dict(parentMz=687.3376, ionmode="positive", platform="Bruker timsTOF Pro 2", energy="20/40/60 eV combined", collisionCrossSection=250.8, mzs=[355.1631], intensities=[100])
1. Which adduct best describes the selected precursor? [2M+Na]+
2. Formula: C18H24N2O4
3. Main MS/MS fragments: 355.1631 C18H24N2NaO4+
